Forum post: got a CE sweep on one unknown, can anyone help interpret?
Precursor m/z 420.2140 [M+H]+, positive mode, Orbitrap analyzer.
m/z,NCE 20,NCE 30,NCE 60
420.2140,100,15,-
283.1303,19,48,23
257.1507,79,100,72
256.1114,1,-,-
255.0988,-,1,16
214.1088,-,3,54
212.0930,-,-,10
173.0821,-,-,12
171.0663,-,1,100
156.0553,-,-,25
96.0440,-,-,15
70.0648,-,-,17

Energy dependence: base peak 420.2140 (C22H26N7O2+) at low CE -> 171.0663 (C9H7N4+) at high CE.
1. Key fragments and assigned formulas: 283.1303 C14H15N6O+, 257.1507 C13H17N6+, 255.0988 C12H11N6O+, 214.1088 C11H12N5+, 212.0930 C11H10N5+, 173.0821 C9H9N4+, 171.0663 C9H7N4+, 156.0553 C9H6N3+
2. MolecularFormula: C22H25N7O2
3. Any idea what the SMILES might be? COc1ccc(C)cc1NC(=O)N1CCN(c2ccc(Nc3ccccn3)nn2)CC1
